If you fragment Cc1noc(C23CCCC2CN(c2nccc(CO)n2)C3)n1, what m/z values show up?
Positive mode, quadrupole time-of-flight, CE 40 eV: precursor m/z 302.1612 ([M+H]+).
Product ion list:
79.0549 10
81.0703 23
91.0547 10
93.0704 12
108.0559 19
109.0401 9
109.0648 10
120.0562 17
126.0664 13
134.0710 15
138.0666 96
152.0823 19
165.1024 10
171.0811 17
172.0873 36
198.1035 11
199.1101 12
200.1186 45
218.1293 100
302.1616 17
Ion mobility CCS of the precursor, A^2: 172.5
